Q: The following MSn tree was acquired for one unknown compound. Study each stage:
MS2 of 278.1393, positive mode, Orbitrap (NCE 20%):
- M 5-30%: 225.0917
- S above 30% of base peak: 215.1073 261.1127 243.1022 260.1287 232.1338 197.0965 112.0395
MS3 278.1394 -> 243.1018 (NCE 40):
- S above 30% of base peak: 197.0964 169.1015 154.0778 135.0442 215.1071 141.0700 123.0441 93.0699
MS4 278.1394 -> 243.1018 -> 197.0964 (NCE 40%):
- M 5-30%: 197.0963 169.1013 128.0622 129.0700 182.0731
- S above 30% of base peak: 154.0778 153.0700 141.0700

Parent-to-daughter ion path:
C15H20NO4+ -(H5NO)-> C15H15O3+ -(CH2O2)-> C14H13O+
Question: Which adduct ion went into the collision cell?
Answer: [M+H]+
Question: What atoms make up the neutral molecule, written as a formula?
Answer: C15H19NO4
Question: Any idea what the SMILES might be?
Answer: CC(=CC(=O)CC12C(=O)OC3(C)CCC1CC32)C(N)=O
Question: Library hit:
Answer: Pinthunamide
